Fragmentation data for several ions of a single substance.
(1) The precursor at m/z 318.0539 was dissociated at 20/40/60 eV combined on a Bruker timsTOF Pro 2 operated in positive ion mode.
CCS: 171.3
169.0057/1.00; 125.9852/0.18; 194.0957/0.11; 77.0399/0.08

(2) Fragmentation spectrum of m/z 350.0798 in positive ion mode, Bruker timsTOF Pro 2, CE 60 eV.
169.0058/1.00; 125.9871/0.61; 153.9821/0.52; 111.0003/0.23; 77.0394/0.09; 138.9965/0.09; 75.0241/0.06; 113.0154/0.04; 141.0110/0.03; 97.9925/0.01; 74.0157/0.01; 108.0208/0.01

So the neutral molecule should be 349.0728 from 318.0539 as [M+H-CH3OH]+; 349.0725 from 350.0798 as [M+H]+.
- What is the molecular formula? C17H16ClNO5
- Annotated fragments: from the [M+H-CH3OH]+ precursor, 169.0057 C8H6ClO2+; 125.9852 C6H3ClO+; 77.0399 C6H5+
- Canonical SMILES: Clc1cccc(OC)c1C(=O)Nc1ccc(C(=O)OC)c(OC)c1
